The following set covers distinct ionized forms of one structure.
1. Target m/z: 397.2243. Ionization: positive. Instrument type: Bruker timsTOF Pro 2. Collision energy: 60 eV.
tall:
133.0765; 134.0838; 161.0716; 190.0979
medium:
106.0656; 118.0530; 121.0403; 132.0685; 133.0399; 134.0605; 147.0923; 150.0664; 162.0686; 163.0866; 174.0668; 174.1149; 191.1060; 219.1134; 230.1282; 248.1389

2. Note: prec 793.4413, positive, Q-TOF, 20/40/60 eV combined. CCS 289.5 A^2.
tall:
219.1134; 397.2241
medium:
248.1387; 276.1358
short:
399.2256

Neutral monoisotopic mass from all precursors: 396.2170 from 397.2243 as [M+H]+, 396.2170 from 793.4413 as [2M+H]+.
{"formula": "C22H28N4O3", "fragments": "from the [2M+H]+ precursor, 397.2241 C22H29N4O3+, 276.1358 C14H18N3O3+, 248.1387 C13H18N3O2+, 219.1134 C12H15N2O2+", "smiles": "CCc1ccccc1NC(=O)CNC(=O)c1ccc(N2CC(C)OC(C)C2)nc1"}
